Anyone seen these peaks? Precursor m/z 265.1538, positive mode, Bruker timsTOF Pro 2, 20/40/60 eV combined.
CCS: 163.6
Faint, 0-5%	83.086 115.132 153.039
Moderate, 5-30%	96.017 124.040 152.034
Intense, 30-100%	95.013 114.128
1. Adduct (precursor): [M+H]+
2. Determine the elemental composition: C14H20N2O3
3. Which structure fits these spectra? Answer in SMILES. CN(C(=O)CNC(=O)c1ccoc1)C1CCCCC1
